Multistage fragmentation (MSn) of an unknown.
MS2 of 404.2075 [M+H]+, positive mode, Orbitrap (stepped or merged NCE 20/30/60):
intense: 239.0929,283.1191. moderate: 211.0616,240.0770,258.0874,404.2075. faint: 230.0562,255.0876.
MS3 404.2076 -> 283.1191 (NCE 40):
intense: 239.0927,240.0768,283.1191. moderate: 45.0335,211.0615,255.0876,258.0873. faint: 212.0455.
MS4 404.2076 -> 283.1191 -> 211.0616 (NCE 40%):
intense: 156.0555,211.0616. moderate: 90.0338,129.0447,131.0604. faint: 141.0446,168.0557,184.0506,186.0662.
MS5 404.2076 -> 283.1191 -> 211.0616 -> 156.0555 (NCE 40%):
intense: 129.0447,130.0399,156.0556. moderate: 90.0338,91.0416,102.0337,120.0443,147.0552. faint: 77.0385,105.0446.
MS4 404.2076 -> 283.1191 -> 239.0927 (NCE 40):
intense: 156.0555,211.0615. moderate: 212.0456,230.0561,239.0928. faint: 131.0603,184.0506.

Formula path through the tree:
C23H26N5O2+ -(C8H11N)-> C15H15N4O2+ -(C4H8O)-> C11H7N4O+ -(C2HNO)-> C9H6N3+
C23H26N5O2+ -(C8H11N)-> C15H15N4O2+ -(C2H4O)-> C13H11N4O+
1. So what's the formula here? C23H25N5O2
2. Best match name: 5-ETHYL-N-{2-[ETHYL(PHENYL)AMINO]ETHYL}-4-OXO-4H,5H-PYRAZOLO[1,5-A]QUINOXALINE-2-CARBOXAMIDE
3. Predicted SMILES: CCN(CCNC(=O)c1cc2c(=O)n(CC)c3ccccc3n2n1)c1ccccc1
